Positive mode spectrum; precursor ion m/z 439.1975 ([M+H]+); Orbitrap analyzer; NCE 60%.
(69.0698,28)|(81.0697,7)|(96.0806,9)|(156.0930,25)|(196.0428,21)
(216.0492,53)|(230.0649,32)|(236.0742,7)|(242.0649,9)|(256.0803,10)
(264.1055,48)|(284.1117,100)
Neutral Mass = 438.1904
Candidate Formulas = C19H22F4N8 (-0.3 ppm), C18H32ClF5N2S (+1.7 ppm), C19H34O9S (-4.9 ppm); 84 CHNOPSFCl formulas within 5 ppm
Formula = C19H22F4N8
Smiles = CCc1ncnc(N(C)CC2CCN(c3ccc4nnc(C(F)(F)F)n4n3)CC2)c1F
